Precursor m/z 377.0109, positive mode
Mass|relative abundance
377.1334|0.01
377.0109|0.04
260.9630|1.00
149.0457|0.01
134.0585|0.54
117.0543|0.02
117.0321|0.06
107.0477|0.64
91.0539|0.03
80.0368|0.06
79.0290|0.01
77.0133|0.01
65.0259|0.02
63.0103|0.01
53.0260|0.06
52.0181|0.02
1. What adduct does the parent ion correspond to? [M+H]+
2. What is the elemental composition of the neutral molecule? C11H13IN4O3
3. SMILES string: Nc1ncnc2c1c(I)cn2C1CC(O)C(CO)O1
4. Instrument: Orbitrap ID-X, MSn scans merged into one pseudo-MS2
5. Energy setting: NCE 20/30/40/60 merged
